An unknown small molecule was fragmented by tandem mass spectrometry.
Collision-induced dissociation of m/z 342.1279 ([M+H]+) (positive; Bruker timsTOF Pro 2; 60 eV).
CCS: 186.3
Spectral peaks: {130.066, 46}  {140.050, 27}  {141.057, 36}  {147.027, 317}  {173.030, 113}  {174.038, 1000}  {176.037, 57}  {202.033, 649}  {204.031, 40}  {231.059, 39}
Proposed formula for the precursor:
C18H20N3O2S+
Formula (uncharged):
C18H19N3O2S
Compound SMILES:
Cc1nc(-c2cccs2)ccc1C(=O)N1CCC(=O)N2CCCC21
Identity:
1-[2-methyl-6-(thiophen-2-yl)pyridine-3-carbonyl]-octahydropyrrolo[1,2-a]pyrimidin-4-one
